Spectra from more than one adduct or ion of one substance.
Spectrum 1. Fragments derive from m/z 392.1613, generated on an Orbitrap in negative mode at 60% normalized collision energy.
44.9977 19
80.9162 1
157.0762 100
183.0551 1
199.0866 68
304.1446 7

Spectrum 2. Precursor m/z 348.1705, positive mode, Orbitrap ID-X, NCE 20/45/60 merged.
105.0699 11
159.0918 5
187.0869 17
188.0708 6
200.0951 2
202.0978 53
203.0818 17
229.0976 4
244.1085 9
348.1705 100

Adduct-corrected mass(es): 347.1631 from 392.1613 as [M+HCOO]-, 347.1632 from 348.1705 as [M+H]+.
1. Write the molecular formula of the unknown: C21H21N3O2
2. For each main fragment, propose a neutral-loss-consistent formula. from the [M+HCOO]- precursor, 304.1446 C19H18N3O-
3. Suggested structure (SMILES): c1(C)ccc2c(C(=O)NC(C)c3ccccc3)cc(NC(C)=O)cc2n1
4. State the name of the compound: 7-ACETAMIDO-2-METHYL-N-(1-PHENYLETHYL)QUINOLINE-5-CARBOXAMIDE
